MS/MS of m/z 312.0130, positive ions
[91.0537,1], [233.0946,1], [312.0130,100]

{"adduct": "[M+H]+", "neutral_mass": "311.0058", "formula": "C15H10BrN3", "smiles": "Brc1ccc(-c2nc3n(n2)Cc2ccccc2-3)cc1", "instrument": "Orbitrap ID-X", "collision_energy": "NCE 20%"}
